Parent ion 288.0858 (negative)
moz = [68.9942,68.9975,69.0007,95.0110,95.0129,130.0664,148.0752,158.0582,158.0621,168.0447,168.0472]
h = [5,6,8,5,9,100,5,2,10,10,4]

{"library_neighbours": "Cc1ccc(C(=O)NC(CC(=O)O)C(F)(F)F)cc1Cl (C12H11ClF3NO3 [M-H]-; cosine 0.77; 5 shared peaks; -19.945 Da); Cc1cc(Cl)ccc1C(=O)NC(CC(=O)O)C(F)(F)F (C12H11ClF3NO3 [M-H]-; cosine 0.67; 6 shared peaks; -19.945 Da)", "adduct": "[M-H]-", "candidate_formulas": "C8H20FN3O3S2 (+0.2 ppm), C13H14F3NO3 (+1.7 ppm), C10H15F4NO4 (-2.2 ppm), C9H13F2N7S (+3.3 ppm), C6H11F4N7O2 (+7.1 ppm); 38 CHNOPSFCl formulas within 10 ppm", "formula": "C13H14F3NO3", "groups": "carboxylic acid; amide; benzene ring; trifluoromethyl", "smiles": "Cc1ccc(C)c(C(=O)NC(CC(=O)O)C(F)(F)F)c1", "name": "3-[(2,5-dimethylphenyl)formamido]-4,4,4-trifluorobutanoic acid", "instrument": "Bruker timsTOF Pro 2", "collision_energy": "60 eV", "ccs": "163.2"}
